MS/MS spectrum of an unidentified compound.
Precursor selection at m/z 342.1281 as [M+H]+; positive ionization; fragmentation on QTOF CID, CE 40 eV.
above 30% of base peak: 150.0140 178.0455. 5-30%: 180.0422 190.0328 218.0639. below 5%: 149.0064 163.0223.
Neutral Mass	341.1198
Precursor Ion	C18H20N3O2S+
Fragments	218.0639 C12H12NOS+, 190.0328 C10H8NOS+
Formula	C18H19N3O2S
Rdbe	11
Smiles	CCOc1ccc(-c2csc(Cn3c(C)cc(C)nc3=O)n2)cc1
